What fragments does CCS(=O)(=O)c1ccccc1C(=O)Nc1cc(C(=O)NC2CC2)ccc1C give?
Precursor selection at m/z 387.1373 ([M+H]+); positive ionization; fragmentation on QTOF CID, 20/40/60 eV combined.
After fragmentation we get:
large (over 30%): [168.9961 [C7H5O3S+] / 197.0273 [C9H9O3S+] / 330.0800 [C17H16NO4S+]]
medium (5 to 30%): [104.0260 [C7H4O+]]
small (up to 5%): [97.0111 [C5H5S+] / 113.0060 [C5H5OS+] / 141.0009 [C6H5O2S+] / 121.0288 / 151.9931 [C7H4O2S+]]
